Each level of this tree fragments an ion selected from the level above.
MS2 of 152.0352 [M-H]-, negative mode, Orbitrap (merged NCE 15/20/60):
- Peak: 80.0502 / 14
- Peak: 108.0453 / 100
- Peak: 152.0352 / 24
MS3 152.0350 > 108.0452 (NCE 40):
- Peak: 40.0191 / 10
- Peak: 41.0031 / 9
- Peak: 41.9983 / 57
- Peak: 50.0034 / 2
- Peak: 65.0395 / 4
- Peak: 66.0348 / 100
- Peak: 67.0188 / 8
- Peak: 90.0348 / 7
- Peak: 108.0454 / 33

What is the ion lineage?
C7H6NO3- -(CO2)-> C6H6NO-
Q: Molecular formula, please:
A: C7H7NO3
Q: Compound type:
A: Pyridines and derivatives
Q: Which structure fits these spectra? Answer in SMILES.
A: Cc1cc(C(=O)O)cc(=O)[nH]1
